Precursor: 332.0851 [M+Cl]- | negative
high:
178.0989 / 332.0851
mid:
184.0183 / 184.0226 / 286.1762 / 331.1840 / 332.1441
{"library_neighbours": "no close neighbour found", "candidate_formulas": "C12H24ClNO3S (-2.8 ppm), C13H19N3O3S (+3.3 ppm), C16H15F4N (+5.5 ppm), C15H20ClNO3 (+8.5 ppm); 31 CHNOPSFCl formulas within 10 ppm", "formula": "C13H19N3O3S", "fragments": "178.0989 C9H12N3O-", "name": "3-(1,1-dioxo-1lambda6-thiolan-3-yl)-3-methyl-1-[(6-methylpyridin-3-yl)methyl]urea", "smiles": "Cc1ccc(CNC(=O)N(C)C2CCS(=O)(=O)C2)cn1", "instrument": "Bruker timsTOF Pro 2", "collision_energy": "20 eV", "ccs": "247.0"}
